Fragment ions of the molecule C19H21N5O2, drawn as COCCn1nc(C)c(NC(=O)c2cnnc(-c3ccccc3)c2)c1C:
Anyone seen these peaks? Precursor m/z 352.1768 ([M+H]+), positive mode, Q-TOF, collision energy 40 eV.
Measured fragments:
320.151 999 C18H18N5O+
157.077 957 C10H9N2+
127.055 834
294.136 784 C16H16N5O+
168.115 752 C8H14N3O+
156.068 720 C10H8N2+
352.178 626 C19H22N5O2+
185.071 389 C11H9N2O+
Ion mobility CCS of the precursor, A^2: 197.8
